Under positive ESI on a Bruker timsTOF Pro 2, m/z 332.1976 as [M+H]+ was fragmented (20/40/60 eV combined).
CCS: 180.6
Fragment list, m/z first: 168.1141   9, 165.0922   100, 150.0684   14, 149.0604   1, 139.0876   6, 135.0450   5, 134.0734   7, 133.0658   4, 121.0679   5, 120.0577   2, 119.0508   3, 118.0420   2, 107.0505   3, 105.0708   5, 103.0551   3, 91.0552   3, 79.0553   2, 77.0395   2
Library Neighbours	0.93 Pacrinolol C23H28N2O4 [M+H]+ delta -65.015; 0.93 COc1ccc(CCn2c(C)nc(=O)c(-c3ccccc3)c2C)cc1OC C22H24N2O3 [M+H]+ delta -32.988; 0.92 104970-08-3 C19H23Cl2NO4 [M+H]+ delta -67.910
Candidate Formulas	C11H25N9OS (+0.1 ppm), C18H25N3O3 (+2.2 ppm), C15H29N3O3S (-8.0 ppm); 24 CHNOPSFCl formulas within 10 ppm
Formula	C18H25N3O3
Fragments	168.1141 C8H14N3O+, 165.0922 C10H13O2+, 150.0684 C7H8N3O+, 139.0876 C7H11N2O+, 135.0450 C8H7O2+, 134.0734 C7H8N3+, 133.0658 C9H9O+, 105.0708 C8H9+
Smiles	COc1ccc(C(C)NCC2CCOC2c2ncc[nH]2)cc1OC
